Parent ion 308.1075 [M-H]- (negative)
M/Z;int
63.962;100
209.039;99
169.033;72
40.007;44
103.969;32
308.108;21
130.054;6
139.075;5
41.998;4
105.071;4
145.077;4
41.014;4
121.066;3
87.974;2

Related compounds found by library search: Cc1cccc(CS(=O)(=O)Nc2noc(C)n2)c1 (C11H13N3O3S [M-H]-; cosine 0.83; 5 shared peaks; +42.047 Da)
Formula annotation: C14H19N3O3S
Putative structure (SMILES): CCc1ccccc1S(=O)(=O)Nc1nnc(C(C)(C)C)o1
Instrument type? Orbitrap ID-X, MSn scans merged into one pseudo-MS2
Collision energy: NCE 20/30/40/60 merged
